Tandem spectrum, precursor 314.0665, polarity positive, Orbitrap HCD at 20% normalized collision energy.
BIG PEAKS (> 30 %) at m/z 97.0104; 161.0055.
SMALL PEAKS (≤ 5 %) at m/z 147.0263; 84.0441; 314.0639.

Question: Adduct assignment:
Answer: [M+H]+
Question: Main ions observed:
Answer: 161.0055 C9H5OS+; 97.0104 C5H5S+
Question: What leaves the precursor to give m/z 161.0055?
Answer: C8H11NS
Question: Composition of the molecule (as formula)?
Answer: C17H15NOS2
Question: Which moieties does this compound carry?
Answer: amide, benzene ring, thiophene
Question: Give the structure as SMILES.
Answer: s1c(C(=O)N(Cc2ccsc2)C2CC2)cc2ccccc12
